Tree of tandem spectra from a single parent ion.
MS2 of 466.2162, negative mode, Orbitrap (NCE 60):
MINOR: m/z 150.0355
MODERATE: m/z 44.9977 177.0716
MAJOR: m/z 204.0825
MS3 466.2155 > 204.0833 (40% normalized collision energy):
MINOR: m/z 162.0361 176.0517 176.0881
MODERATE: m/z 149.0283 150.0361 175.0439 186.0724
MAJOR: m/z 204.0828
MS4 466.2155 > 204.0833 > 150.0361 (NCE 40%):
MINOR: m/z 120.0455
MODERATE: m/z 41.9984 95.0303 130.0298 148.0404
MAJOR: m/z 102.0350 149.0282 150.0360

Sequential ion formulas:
C23H30F2N3O5- -(C11H19FN2O4)-> C12H11FNO- -(C4H6)-> C8H5FNO-
1. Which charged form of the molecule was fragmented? [M+HCOO]-
2. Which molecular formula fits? C22H29F2N3O3
3. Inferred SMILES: O=C1CC(NC(=O)C2(c3ccc(F)cc3F)CCCC2)CN1CCN1CCOCC1
